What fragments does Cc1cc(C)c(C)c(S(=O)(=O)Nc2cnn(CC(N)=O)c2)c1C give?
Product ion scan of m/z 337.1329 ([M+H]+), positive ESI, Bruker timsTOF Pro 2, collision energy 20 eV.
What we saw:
(139.062; 100) = C5H7N4O+
(337.133; 52) = C15H21N4O3S+
(111.067; 35) = C4H7N4+
(94.040; 6) = C4H4N3+
(292.113; 4) = C14H18N3O2S+
(156.064; 4)
(112.051; 2)
Collision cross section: 184.4
